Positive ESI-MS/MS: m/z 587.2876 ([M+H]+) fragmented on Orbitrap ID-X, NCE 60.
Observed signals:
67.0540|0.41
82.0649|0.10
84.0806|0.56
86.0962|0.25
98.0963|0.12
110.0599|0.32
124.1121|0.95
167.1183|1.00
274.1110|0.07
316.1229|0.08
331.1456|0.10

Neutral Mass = 586.2791
Diagnostic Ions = 84.0806 = tetrahydropyridinium (piperidine type)
Formula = C33H38N4O6
Np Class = Alkaloids > Tryptophan alkaloids
Smiles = CCc1c2c(nc3ccc(OC(=O)N4CCC(N5CCCCC5)CC4)cc13)-c1cc3c(c(=O)n1C2)COC(=O)C3(O)CC
Name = irinotecan
